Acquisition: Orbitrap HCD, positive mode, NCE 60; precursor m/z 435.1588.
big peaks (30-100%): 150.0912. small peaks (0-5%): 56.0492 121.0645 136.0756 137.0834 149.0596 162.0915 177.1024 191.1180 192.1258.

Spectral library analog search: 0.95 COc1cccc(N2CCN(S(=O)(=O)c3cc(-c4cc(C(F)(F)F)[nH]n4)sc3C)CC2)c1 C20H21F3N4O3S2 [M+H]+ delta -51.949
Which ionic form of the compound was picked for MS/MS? [M+H]+
Exact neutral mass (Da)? 434.1512
Formulas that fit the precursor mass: C12H25F6N4O4P (-0.5 ppm), C21H26N2O6S (+0.8 ppm), C14H32ClN4O5PS (-1.0 ppm), C11H27FN8O5S2 (-3.4 ppm), C11H24F6N6O3S (-4.5 ppm); 111 CHNOPSFCl formulas within 5 ppm
Give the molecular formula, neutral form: C21H26N2O6S
Enter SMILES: COc1cccc(N2CCN(S(=O)(=O)CCCOc3ccc4c(c3)OCO4)CC2)c1
